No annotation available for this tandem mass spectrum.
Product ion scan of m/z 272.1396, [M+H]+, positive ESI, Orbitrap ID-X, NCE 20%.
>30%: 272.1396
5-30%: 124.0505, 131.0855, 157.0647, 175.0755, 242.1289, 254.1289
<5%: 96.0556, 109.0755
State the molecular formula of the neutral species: C15H17N3O2. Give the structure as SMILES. O=C(Nc1cnn(C)c1)c1cccc(C2CCOC2)c1.
